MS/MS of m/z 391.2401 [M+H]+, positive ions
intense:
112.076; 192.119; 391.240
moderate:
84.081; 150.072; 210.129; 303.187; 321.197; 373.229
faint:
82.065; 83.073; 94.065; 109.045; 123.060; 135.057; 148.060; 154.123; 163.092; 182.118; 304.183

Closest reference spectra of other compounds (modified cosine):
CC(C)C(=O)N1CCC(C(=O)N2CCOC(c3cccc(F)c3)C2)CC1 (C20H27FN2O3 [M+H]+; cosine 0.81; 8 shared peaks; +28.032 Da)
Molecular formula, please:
C22H31FN2O3
Substructure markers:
84.081 = tetrahydropyridinium (piperidine type)
Please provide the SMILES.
CC(C)C(=O)N1CCC(C(=O)N2CCC(O)(Cc3cccc(F)c3)CC2)CC1
Which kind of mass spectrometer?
Bruker timsTOF Pro 2
Collision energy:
stepped 20/40/60 eV
CCS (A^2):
196.8
